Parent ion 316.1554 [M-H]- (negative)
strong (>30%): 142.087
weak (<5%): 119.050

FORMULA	C18H23NO4
SMILES	CC1CC(C(=O)O)CN(C(=O)Cc2ccc3c(c2)CCCO3)C1
INSTRUMENT	Orbitrap ID-X
COLLISION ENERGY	NCE 60%
